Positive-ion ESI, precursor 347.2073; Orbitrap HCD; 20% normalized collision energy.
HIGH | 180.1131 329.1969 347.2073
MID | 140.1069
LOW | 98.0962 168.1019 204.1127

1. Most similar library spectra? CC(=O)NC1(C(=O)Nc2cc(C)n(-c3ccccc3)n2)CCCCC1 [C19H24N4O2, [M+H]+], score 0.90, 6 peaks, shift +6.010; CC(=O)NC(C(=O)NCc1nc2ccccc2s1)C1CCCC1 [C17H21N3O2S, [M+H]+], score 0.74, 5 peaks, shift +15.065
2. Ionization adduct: [M+H]+
3. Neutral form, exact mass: 346.2005
4. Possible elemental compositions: C14H30F3N2O2P (+0.9 ppm), C18H26N4O3 (-1.3 ppm), C9H28FN8O3P (-1.7 ppm), C11H26N10OS (-3.3 ppm), C15H27FN4O4 (-4.7 ppm); 16 CHNOPSFCl formulas within 5 ppm
5. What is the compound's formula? C18H26N4O3
6. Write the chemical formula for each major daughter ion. 329.1969 C18H25N4O2+, 180.1131 C9H14N3O+, 168.1019 C9H14NO2+, 140.1069 C8H14NO+
7. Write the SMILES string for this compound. CC(=O)NC1(C(=O)Nc2ccc(N3CCOCC3)cn2)CCCCC1
